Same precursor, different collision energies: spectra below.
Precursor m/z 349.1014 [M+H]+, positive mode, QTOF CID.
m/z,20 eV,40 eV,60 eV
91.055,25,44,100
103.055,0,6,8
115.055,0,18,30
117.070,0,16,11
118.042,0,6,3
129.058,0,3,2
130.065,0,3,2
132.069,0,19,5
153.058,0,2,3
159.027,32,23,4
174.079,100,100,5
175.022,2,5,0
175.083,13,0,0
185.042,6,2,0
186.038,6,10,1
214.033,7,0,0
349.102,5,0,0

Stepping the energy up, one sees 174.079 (C10H10N2O+) lose its lead to 91.055 (C7H7+).
Molecular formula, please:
C20H16N2O2S
Any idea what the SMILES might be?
O=S(Cc1nnc(Cc2ccccc2)o1)c1ccc2ccccc2c1
Give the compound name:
2-benzyl-5-[(naphthalene-2-sulfinyl)methyl]-1,3,4-oxadiazole
